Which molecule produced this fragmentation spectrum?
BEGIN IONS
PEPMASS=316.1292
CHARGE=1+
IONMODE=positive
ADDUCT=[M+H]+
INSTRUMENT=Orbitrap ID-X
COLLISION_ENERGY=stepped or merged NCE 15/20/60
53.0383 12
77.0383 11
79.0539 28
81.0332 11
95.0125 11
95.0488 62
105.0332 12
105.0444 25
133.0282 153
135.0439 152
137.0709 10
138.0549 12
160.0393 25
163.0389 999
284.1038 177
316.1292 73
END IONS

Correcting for [M+H]+, the parent compound comes out at 316.1292 - 1.0073 = 315.1219 Da.
22 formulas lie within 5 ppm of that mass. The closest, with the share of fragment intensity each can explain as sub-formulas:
C16H17N3O4 +0.1 ppm, 100%
C9H17N9O2S -2.1 ppm, 100%
C10H18N7O3P +3.3 ppm, 90%
C13H18FN3O5 -3.6 ppm, 99%
C9H14FN9O3 +5.0 ppm, 90%
Tie-break: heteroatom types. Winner C16H17N3O4 (+0.1 ppm, RDBE 10); runner-up C9H17N9O2S needs more element kinds.
Here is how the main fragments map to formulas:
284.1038 C15H14N3O3+, loss of methanol (CH4O)
163.0389 C9H7O3+, loss of C7H11N3O
135.0439 C8H7O2+, loss of C8H11N3O2
133.0282 C8H5O2+, loss of C8H13N3O2
95.0488 C6H7O+, loss of C10H11N3O3
Pieces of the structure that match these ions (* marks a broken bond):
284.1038 *C(=O)c1ccccc1C(=O)N1CCCC1c1nc(C)no1
163.0389 *C(=O)c1ccccc1C(=O)OC
135.0439 *c1ccccc1C(=O)OC
133.0282 *c1ccccc1C(=O)OC
Best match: COC(=O)c1ccccc1C(=O)N1CCCC1c1nc(C)no1 [C16H17N3O4]
